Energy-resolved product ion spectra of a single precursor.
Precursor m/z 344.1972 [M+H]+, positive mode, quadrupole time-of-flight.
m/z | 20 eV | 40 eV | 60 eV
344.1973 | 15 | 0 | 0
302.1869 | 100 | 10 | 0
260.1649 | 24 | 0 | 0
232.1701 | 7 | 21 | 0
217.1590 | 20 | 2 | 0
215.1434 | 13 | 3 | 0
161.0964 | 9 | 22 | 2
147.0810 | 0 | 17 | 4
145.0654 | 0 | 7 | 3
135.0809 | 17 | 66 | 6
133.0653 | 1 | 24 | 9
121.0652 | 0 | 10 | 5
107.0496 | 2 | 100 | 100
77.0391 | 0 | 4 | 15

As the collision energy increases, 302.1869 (C17H24N3O2+) gives way to 107.0496 (C7H7O+) as the dominant ion.
Write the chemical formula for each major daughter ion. 302.1869 C17H24N3O2+, 260.1649 C16H22NO2+, 232.1701 C15H22NO+, 217.1590 C15H21O+, 215.1434 C15H19O+, 161.0964 C11H13O+, 147.0810 C10H11O+, 135.0809 C9H11O+. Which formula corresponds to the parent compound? C19H25N3O3. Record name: 4-[2-(4-ethoxyphenyl)ethyl]-1-(5-methyl-1,2,4-oxadiazole-3-carbonyl)piperidine. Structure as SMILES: CCOc1ccc(CCC2CCN(C(=O)c3noc(C)n3)CC2)cc1.
